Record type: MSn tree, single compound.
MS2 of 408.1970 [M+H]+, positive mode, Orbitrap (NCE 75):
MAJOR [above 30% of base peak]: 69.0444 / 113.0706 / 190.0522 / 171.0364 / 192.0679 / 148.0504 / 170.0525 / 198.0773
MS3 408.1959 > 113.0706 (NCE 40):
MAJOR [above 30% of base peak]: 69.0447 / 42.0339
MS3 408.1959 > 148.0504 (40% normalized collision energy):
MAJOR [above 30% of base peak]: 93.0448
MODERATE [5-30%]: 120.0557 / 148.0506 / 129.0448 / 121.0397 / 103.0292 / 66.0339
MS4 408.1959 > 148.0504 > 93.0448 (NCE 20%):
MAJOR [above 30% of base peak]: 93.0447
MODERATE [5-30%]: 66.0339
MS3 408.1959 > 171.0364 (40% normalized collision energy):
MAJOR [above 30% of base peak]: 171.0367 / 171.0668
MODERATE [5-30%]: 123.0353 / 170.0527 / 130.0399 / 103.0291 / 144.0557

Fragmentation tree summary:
C18H24F2N7O2+ -(C11H18F2N4O)-> C7H6N3O+ -(C2HNO)-> C5H5N2+
1. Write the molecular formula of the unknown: C18H23F2N7O2
2. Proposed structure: C1OCCN(c2nc(-c3cnc(N)cc3C(F)F)nc(N3CCOCC3)n2)C1C
